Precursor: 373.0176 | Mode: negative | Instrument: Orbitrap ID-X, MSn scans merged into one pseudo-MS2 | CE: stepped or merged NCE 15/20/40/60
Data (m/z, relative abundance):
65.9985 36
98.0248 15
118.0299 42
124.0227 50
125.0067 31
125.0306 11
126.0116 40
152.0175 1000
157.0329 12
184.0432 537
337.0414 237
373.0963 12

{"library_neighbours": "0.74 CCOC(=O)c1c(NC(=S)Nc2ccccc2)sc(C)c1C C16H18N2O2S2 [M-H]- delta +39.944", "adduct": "[M+Cl]-", "candidate_formulas": "C16H16ClO4P (+2.1 ppm), C15H15ClN2O3S (-2.9 ppm), C8H11F5N4O3S (+2.9 ppm); 60 CHNOPSFCl formulas within 5 ppm", "formula": "C15H15ClN2O3S", "neutral_losses": "ClH (hydrogen chloride) to 337.0414", "groups": "ester; methoxy; urea; benzene ring; thiophene; aryl chloride", "smiles": "COC(=O)c1c(NC(=O)Nc2cccc(Cl)c2)sc(C)c1C"}
